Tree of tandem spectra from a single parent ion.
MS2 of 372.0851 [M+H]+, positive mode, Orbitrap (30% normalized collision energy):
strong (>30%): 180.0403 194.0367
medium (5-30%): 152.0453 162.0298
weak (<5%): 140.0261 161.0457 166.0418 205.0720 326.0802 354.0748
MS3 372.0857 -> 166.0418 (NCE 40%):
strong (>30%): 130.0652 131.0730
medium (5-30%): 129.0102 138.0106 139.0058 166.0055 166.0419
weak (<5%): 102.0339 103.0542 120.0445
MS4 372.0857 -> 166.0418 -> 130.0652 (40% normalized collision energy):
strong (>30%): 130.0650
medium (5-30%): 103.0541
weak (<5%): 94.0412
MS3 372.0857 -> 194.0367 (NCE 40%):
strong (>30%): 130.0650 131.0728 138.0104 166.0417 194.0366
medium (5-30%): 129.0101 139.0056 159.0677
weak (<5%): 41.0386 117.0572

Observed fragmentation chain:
C17H15ClN5O3+ -(C8H6N4O3)-> C9H9ClN+ -(ClH)-> C9H8N+
C17H15ClN5O3+ -(C7H6N4O2)-> C10H9ClNO+
1. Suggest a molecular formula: C17H14ClN5O3
2. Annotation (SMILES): O=C(NC1CCN(c2cccc(Cl)c2)C1=O)c1ccc2[nH]c(=O)[nH]c2n1
